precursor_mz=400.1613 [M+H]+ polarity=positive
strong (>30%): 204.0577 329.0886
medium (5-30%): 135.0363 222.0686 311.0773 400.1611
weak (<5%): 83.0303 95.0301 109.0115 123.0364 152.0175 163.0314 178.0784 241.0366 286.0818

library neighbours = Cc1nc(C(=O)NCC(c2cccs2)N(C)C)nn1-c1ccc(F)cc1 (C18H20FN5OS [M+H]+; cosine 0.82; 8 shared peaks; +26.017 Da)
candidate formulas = C20H22FN5OS (+2.8 ppm), C13H23F2N5O7 (-6.3 ppm), C15H25N7O2S2 (+7.3 ppm), C14H21N7O7 (+9.5 ppm), C17H31Cl2NO5 (-9.8 ppm); 114 CHNOPSFCl formulas within 10 ppm
formula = C20H22FN5OS
precursor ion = C20H23FN5OS+
fragments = 329.0886 C16H14FN4OS+; 311.0773 C16H12FN4S+; 204.0577 C10H7FN3O+; 95.0301 C6H4F+
smiles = Cc1nc(C(=O)NCC(c2cccs2)N2CCCC2)nn1-c1ccc(F)cc1
instrument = Bruker timsTOF Pro 2
collision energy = stepped 20/40/60 eV
ccs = 199.9
